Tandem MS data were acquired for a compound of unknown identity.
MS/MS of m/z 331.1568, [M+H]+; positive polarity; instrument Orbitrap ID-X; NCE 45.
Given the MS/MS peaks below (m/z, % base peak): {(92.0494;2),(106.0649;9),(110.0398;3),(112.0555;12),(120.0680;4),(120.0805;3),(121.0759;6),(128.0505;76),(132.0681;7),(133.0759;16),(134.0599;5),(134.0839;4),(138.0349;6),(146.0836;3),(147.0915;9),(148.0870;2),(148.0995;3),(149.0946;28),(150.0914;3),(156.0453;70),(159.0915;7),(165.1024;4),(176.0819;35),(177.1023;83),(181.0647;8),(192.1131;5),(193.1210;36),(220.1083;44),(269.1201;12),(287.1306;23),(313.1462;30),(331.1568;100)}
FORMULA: C17H19FN4O2
SMILES: Cc1cc(F)cnc1C(=O)NCc1ccnc(N2CCOCC2)c1
